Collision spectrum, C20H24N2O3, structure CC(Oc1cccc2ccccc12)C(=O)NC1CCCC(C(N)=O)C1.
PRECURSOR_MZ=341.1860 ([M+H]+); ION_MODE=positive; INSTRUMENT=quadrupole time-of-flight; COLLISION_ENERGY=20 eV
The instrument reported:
high: 180.1026 / 126.0922
mid: 341.1867 / 306.1495 / 199.0763 / 198.1370 / 171.0812 / 169.1344
low: 324.1604
Ion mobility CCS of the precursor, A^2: 185.2
